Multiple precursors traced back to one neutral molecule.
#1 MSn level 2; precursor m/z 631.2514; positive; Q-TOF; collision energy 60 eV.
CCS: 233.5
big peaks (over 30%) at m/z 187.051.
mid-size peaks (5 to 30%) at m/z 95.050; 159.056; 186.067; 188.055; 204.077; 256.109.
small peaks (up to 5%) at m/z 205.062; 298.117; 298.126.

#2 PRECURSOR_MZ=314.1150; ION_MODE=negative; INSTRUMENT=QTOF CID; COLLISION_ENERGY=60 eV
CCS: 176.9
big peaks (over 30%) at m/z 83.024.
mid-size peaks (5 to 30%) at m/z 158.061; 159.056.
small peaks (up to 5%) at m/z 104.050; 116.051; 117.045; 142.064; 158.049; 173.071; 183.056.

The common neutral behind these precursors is 315.1221 from 631.2514 as [2M+H]+; 315.1223 from 314.1150 as [M-H]-.
Proposed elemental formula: C16H17N3O4. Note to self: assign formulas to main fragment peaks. from the [M-H]- precursor, 159.056 C9H7N2O-, 158.061 C10H8NO-, 158.049 C9H6N2O-, 83.024 C3H3N2O-. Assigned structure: O=C(O)CC1(NC(=O)c2cccc(-n3cc[nH]c3=O)c2)CCC1.
